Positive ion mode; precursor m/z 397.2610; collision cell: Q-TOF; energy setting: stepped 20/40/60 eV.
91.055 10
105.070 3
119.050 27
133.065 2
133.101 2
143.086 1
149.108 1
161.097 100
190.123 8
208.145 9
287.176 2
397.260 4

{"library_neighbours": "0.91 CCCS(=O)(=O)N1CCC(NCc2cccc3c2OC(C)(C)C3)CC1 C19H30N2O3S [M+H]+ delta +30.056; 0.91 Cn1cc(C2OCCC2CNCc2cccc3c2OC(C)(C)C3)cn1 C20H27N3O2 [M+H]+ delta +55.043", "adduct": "[M+H]+", "candidate_formulas": "C22H37ClN2O2 (-1.6 ppm), C14H34FN8O2P (+2.7 ppm), C23H32N4O2 (+3.0 ppm), C15H37ClN8S (-3.3 ppm); 43 CHNOPSFCl formulas within 10 ppm", "formula": "C23H32N4O2", "fragments": "208.145 C11H18N3O+, 190.123 C12H16NO+, 161.097 C11H13O+, 119.050 C8H7O+, 91.055 C7H7+", "smiles": "C1c2cccc(CNCC3CC(=O)N(C)C3c3c(C)nn(C)c3C)c2OC1(C)C"}
